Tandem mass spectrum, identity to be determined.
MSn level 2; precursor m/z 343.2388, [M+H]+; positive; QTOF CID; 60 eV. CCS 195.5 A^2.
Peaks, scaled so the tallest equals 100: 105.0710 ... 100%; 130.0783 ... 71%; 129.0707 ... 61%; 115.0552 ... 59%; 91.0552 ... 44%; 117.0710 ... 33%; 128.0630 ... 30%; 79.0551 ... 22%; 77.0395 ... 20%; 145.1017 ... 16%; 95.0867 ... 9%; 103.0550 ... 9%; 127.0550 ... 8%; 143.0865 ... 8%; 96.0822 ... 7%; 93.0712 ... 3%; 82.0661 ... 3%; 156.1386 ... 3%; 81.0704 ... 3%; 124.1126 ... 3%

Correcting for [M+H]+, the parent compound comes out at 343.2388 - 1.0073 = 342.2315 Da.
10 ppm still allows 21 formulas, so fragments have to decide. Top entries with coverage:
C14H30N8S +0.3 ppm, 68%
C21H30N2O2 +2.3 ppm, 100%
C14H27FN8O +6.8 ppm, 73%
C16H28F2N6 -8.3 ppm, 73%
C26H30 -9.4 ppm, 97%
Anyone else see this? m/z 96.0822 fits C6H10N+ from C21H30N2O2 but nothing from C26H30.
Formula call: C21H30N2O2 | +2.3 ppm | RDBE 8
Interpretation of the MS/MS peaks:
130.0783 C10H10+, loss of C11H21N2O2
129.0707 C10H9+, loss of C11H22N2O2
128.0630 C10H8+, loss of C11H23N2O2
117.0710 C9H9+, loss of C12H22N2O2
115.0552 C9H7+, loss of C12H24N2O2
105.0710 C8H9+, loss of C13H22N2O2
91.0552 C7H7+, loss of C14H24N2O2; benzyl/tropylium
Fragment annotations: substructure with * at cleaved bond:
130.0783 *c1ccccc1C1CC(*)C1
129.0707 *c1ccccc1C1CC(*)C1
128.0630 *c1ccccc1C1CC(*)C1
105.0710 *C(*)c1ccccc1C
The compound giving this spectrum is 3-cyclobutyl-3-(methoxymethyl)-N-[(1r,3r)-3-(2-methylphenyl)cyclobutyl]azetidine-1-carboxamide, C21H30N2O2, SMILES COCC1(C2CCC2)CN(C(=O)NC2CC(c3ccccc3C)C2)C1.
